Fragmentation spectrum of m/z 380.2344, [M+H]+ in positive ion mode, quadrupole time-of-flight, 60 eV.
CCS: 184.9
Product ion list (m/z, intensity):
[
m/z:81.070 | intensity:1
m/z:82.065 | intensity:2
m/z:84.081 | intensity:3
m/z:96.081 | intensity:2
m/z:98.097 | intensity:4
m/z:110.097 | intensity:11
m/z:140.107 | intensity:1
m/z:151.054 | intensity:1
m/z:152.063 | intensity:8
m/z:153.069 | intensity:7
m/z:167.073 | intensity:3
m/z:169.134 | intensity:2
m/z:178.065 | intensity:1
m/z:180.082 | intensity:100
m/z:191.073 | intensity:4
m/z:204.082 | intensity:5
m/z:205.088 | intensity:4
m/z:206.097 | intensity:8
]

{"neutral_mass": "379.2260", "precursor_ion": "C23H30N3O2+", "fragments": "206.097 C15H12N+, 205.088 C15H11N+, 204.082 C15H10N+, 191.073 C14H9N+, 180.082 C13H10N+, 110.097 C7H12N+, 98.097 C6H12N+, 84.081 C5H10N+", "diagnostic_ions": "84.081 = tetrahydropyridinium (piperidine type)", "formula": "C23H29N3O2", "rdbe": "11", "groups": "amide, alcohol, tertiary amine, benzene ring, indole, piperidine", "smiles": "CC(=O)NCC1CCN(CC(O)Cn2c3ccccc3c3ccccc32)CC1"}
